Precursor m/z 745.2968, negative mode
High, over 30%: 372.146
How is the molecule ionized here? [2M-H]-
Which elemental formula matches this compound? C20H23NO6
Assign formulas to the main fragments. 372.146 C20H22NO6-
Instrument: Bruker timsTOF Pro 2
Collision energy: 20 eV
CCS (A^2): 274.6
